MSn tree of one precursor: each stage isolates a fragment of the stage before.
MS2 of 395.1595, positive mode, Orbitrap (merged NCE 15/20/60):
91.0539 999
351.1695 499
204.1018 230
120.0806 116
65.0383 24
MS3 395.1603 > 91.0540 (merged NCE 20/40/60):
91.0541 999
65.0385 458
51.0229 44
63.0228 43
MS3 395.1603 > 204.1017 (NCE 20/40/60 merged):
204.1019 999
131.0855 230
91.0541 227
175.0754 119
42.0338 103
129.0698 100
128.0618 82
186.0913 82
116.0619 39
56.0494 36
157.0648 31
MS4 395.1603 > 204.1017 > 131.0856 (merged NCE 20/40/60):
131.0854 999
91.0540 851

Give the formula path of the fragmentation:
C22H23N2O5+ -(C15H16N2O5)-> C7H7+
C22H23N2O5+ -(C10H9NO3)-> C12H14NO2+ -(C2H3NO2)-> C10H11+
Question: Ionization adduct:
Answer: [M+H]+
Question: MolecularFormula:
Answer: C22H22N2O5
Question: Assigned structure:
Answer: O=C(NCC(=O)N1CCC2(CC1)OC(=O)c1ccccc12)OCc1ccccc1
